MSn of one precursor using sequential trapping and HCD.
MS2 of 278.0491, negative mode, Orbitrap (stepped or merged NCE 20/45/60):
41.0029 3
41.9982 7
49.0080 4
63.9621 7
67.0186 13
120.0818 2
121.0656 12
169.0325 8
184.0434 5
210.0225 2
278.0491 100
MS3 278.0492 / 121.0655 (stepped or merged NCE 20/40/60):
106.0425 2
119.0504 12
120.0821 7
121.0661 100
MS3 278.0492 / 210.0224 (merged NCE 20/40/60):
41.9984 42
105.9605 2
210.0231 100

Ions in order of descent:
C13H12NO4S-, minus C4H4O gives C9H8NO3S-
adduct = [M-H]-
formula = C13H13NO4S
smiles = Cc1ccc(S(=O)(=O)NC(=O)c2ccco2)cc1C
